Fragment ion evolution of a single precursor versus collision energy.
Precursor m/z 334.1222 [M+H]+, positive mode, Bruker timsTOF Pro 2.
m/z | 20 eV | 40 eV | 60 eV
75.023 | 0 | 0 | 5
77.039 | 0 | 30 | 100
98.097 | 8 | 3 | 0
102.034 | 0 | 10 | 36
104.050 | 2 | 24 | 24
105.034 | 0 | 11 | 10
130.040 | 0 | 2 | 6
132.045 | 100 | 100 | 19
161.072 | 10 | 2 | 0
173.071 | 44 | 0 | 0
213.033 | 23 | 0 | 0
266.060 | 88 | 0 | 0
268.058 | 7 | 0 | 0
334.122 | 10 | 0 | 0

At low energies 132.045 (C8H6NO+) dominates the spectrum; 77.039 (C6H5+) does so at high energies.
Write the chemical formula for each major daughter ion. 266.060 C11H12N3O3S+; 213.033 C8H9N2O3S+; 132.045 C8H6NO+; 104.050 C7H6N+; 102.034 C7H4N+; 77.039 C6H5+. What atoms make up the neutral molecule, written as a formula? C16H19N3O3S. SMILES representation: C1(CN(CCC#N)S(=O)(=O)Cc2noc3ccccc23)CCC1. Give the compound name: 1-(1,2-benzoxazol-3-yl)-N-(2-cyanoethyl)-N-(cyclobutylmethyl)methanesulfonamide.
